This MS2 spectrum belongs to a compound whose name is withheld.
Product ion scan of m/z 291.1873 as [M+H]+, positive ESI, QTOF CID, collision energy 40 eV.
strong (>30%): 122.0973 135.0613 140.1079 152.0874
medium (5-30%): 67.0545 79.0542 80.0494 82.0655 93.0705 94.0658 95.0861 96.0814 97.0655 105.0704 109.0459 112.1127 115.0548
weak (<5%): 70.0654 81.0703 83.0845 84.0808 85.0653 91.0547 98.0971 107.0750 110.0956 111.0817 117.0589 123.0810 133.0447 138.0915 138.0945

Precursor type [M+H]+; M(neutral) = 291.1873 - 1.0073 = 290.1800 Da.
We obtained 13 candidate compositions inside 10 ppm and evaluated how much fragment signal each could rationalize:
C14H24F2N2O2 -1.9 ppm, 67%
C17H23FN2O +2.0 ppm, 99%
C10H20F2N8 +7.3 ppm, 79%
C12H26N4O2S +8.2 ppm, 74%
Evidence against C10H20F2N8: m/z 97.0655 is matched only by C6H9O+ from C17H23FN2O.
C17H23FN2O accounts for the largest share of fragment intensity and is selected (+2.0 ppm, RDBE 7).
What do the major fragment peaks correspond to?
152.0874 C9H11FN+, loss of C8H13NO
140.1079 C8H14NO+, loss of C9H10FN
135.0613 C9H8F+, loss of C8H16N2O
109.0459 C7H6F+, loss of C10H18N2O; fluorobenzyl
95.0861 C7H11+, loss of C10H13FN2O
Formula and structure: C17H23FN2O; C1CC(CCC(=O)NC2CC2c2cccc(F)c2)CCN1
Stereo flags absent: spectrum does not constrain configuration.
